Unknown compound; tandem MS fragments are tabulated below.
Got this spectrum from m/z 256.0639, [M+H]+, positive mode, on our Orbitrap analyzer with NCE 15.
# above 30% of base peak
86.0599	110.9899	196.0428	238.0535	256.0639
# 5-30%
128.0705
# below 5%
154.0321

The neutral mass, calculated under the [M+H]+ assumption, is 256.0639 - 1.0073 = 255.0566 Da.
Even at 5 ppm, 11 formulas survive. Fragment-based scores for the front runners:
C11H13NO4S +0.4 ppm, 100%
C9H7F2N5O2 -0.6 ppm, 59%
C10H11FN3O2P -2.6 ppm, 67%
A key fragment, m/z 110.9899, matches C5H3OS+ derived from C11H13NO4S and has no counterpart in C10H11FN3O2P.
The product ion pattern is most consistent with C11H13NO4S (mass error +0.4 ppm, RDBE 6).
Diagnostic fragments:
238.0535 C11H12NO3S+, loss of water (H2O)
196.0428 C9H10NO2S+, loss of acetic acid (C2H4O2)
154.0321 C7H8NOS+, loss of C4H6O3
128.0705 C6H10NO2+, loss of C5H4O2S
110.9899 C5H3OS+, loss of C6H11NO3
86.0599 C4H8NO+, loss of C7H6O3S
Spectrum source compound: O=C(O)CC1COCCN1C(=O)c1cccs1, C11H13NO4S.
